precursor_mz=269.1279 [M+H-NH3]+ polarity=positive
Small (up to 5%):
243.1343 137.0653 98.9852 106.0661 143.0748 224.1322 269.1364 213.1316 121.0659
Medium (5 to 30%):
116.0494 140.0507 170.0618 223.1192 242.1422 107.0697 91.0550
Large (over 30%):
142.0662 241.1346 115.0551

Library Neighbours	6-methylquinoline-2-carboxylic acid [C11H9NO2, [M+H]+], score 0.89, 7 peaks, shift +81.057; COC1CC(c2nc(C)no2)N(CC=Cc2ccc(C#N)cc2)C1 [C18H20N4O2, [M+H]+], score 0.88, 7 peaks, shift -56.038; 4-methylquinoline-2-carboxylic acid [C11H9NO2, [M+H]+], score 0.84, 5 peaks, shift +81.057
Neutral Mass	285.1477
Formula	C16H19N3O2
Precursor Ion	C16H17N2O2+
Fragments	241.1346 C15H17N2O+, 142.0662 C10H8N+, 140.0507 C10H6N+
Smiles	c1(C(=O)NC(CCC)C(N)=O)nccc2c(C)cccc12
Instrument	Bruker timsTOF Pro 2
Collision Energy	stepped 20/40/60 eV
Ccs	166.7
